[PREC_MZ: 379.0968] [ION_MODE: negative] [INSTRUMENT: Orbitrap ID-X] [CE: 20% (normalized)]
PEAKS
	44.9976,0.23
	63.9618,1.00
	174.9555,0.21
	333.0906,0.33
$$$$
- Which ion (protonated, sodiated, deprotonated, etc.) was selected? [M+HCOO]-
- Neutral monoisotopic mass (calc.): 334.0987
- Precursor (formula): C17H19N2O6S-
- Assign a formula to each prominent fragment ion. 333.0906 C16H17N2O4S-, 63.9618 O2S-
- m/z 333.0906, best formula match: C16H17N2O4S-
- What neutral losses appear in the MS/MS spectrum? CH2O2 (formic acid from the adduct) to 333.0906
- Anyone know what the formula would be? C16H18N2O4S
- Rings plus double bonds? 9
- Which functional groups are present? amide, aniline nitrogen, sulfonamide, benzene ring, furan
- Candidate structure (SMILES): Cc1cc(C(=O)Nc2ccc(N3CCCS3(=O)=O)cc2)c(C)o1
